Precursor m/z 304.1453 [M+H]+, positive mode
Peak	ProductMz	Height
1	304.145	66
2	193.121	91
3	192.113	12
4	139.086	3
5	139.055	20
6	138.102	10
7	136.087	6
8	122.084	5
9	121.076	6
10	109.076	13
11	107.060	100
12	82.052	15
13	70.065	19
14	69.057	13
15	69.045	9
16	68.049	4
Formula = C16H18FN3O2
Smiles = CC(Oc1ccccc1F)C(=O)N1CC(Cn2ccnc2)C1
Instrument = Orbitrap ID-X
Collision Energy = NCE 30
